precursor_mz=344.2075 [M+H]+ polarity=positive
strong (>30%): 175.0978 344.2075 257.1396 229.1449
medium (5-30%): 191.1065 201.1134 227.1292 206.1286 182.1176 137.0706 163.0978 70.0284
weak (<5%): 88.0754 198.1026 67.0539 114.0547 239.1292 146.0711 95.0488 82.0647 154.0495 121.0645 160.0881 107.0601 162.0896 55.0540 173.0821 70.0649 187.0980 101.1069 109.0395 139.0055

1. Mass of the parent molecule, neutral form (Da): 343.2008
2. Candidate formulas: C15H29ClF3N3 (0.0 ppm), C18H25N5O2 (-1.8 ppm), C13H25F4N5O (+2.0 ppm), C9H27FN9O2P (-2.1 ppm), C13H28F3N5S (-4.5 ppm); 15 CHNOPSFCl formulas within 5 ppm
3. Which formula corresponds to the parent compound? C18H25N5O2
4. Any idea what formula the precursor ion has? C18H26N5O2+
5. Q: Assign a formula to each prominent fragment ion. 257.1396 C14H17N4O+; 229.1449 C13H17N4+; 227.1292 C13H15N4+; 201.1134 C11H13N4+; 175.0978 C9H11N4+
6. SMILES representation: CCc1c[nH]c2ncnc(N3CCC(C(=O)N4CCOCC4)CC3)c12
7. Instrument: Orbitrap ID-X
8. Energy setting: NCE 20/45/60 merged
